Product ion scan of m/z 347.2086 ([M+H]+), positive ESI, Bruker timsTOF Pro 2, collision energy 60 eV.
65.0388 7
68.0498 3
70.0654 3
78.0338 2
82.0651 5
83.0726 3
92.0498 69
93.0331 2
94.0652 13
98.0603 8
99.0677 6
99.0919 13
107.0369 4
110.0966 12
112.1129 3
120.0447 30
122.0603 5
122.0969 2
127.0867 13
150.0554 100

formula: C18H26N4O3
groups: amide, lactam, methoxy, tertiary amine, pyridine, piperidine
smiles: COc1nc(C)ccc1C(=O)NC1CCN(C2CCN(C)C2=O)CC1
